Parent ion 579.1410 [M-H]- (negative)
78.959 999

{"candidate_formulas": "C23H26FN6O9P (0.0 ppm), C24H31ClF2N2O8S (+4.3 ppm), C19H31F6O11P (-4.4 ppm); 417 CHNOPSFCl formulas within 5 ppm", "formula": "C23H26FN6O9P", "class": "Benzenoids > Benzene and substituted derivatives > Aniline and substituted anilines", "smiles": "COc1cc(Nc2ncc(F)c(Nc3ccc4c(n3)N(COP(=O)(O)O)C(=O)C(C)(C)O4)n2)cc(OC)c1OC", "name": "Fostamatinib", "instrument": "Orbitrap ID-X", "collision_energy": "NCE 60%"}
